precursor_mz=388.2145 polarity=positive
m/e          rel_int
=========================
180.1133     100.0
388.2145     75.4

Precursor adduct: [M+H]+. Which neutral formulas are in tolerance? C14H34ClN5O3S (+0.3 ppm), C20H26FN5O2 (+0.4 ppm), C17H30ClF4N3 (+2.0 ppm), C12H33N7O3S2 (-3.6 ppm), C23H33NS2 (+4.6 ppm); 29 CHNOPSFCl formulas within 5 ppm. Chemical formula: C20H26FN5O2. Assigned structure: Cc1noc(C2CCN(CC(=O)N3CCN(c4ccccc4F)CC3)CC2)n1. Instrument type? Orbitrap ID-X. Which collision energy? NCE 20.
